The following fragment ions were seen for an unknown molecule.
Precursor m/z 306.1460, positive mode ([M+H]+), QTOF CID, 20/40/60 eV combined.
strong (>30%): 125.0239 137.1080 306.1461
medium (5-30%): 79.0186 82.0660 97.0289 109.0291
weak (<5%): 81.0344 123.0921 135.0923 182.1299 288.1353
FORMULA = C15H19N3O4
GROUPS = carboxylic acid; amide; furan; pyrazole
SMILES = Cc1nn(C)c(C)c1C(C)C(=O)NCc1ccc(C(=O)O)o1
